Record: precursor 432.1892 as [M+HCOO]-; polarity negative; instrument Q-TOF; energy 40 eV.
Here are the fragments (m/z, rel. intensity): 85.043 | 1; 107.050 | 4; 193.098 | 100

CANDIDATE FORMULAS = C19H25N5O4 (+0.9 ppm), C12H30N5O7P (+7.0 ppm), C11H26FN7O7 (+8.3 ppm), C15H35ClN3O2PS (+8.7 ppm), C16H35ClFN3S2 (-9.0 ppm); 69 CHNOPSFCl formulas within 10 ppm
FORMULA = C19H25N5O4
SMILES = COc1cccc(C(=O)NCCNC(=O)Nc2cnn(CC3CCCO3)c2)c1
